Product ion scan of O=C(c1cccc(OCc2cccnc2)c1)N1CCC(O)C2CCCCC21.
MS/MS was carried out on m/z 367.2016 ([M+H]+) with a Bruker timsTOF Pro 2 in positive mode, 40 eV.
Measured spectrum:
mzs: [92.0501,93.0576,129.0702,138.1282,156.0812,166.0658,184.0761,212.0711]
intensities: [0.14,0.07,0.02,0.08,0.19,0.02,0.16,1.00]
